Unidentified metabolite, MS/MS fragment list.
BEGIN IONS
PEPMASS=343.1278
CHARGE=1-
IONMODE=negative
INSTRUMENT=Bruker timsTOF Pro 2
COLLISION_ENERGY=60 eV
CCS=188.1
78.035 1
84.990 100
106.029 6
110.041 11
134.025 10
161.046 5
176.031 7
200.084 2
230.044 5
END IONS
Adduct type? [M-H]-. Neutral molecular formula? C16H19F3N2O3. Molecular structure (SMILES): CC(C(=O)Nc1ccc(OC(F)(F)F)cc1)N1CC(O)C2(CC2)C1.
